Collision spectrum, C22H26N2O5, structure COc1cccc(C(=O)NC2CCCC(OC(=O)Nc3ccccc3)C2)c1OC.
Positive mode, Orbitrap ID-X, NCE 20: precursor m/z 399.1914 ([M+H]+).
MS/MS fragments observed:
strong (>30%): 165.055 [C9H9O3+] 262.144 [C15H20NO3+]
medium (5-30%): 182.081 [C9H12NO3+]
weak (<5%): 280.154 [C15H22NO4+] 399.191 [C22H27N2O5+]
